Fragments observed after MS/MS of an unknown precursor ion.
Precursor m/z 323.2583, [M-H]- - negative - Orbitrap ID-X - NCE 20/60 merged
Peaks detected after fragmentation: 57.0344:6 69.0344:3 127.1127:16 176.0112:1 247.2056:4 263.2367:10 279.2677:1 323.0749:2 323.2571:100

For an [M-H]- ion, the uncharged species has mass 323.2583 + 1.0073 = 324.2656 Da.
Searched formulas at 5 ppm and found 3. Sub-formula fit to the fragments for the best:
C13H33FN6O2 +2.1 ppm, 90%
C20H36O3 -2.7 ppm, 97%
C18H35F3O +4.9 ppm, 53%
C20H36O3 (-2.7 ppm, RDBE 3) gives the best fit to the product ions.
Proposed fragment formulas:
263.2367 C18H31O-, loss of acetic acid (C2H4O2)
247.2056 C17H27O-, loss of C3H8O2
127.1127 C8H15O-, loss of C12H20O2
57.0344 C3H5O-, loss of C17H30O2
Class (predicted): Lipids and lipid-like molecules > Prenol lipids > Diterpenoids
Result: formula C20H36O3, SMILES CC(CCC1C(C)(O)CCC2C(C)(C)CCCC21C)CC(=O)O
Caveat: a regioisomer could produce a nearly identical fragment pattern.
